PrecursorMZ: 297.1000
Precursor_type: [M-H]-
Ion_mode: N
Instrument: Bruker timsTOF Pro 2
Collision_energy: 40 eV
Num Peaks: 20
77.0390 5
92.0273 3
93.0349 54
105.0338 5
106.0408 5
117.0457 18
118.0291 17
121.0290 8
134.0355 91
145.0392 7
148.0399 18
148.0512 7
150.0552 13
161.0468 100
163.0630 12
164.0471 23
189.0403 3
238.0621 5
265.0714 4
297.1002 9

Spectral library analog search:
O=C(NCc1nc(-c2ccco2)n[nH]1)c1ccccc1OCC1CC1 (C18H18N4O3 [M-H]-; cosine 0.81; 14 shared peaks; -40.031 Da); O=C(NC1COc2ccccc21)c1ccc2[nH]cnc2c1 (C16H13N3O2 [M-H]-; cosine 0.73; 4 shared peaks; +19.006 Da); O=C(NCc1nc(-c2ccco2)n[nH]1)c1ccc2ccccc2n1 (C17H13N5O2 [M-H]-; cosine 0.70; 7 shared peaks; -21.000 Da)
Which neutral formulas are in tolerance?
C15H14N4O3 (+2.3 ppm), C14H19ClN2O3 (-3.8 ppm), C13H11FN8 (-6.0 ppm), C10H20FN2O5P (-7.1 ppm); 38 CHNOPSFCl formulas within 10 ppm
What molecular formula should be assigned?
C15H14N4O3
Formula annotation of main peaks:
161.0468 C7H5N4O-, 134.0355 C6H4N3O-, 93.0349 C6H5O-
Write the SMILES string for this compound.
COc1ccccc1C(=O)NCc1nc(-c2ccco2)n[nH]1
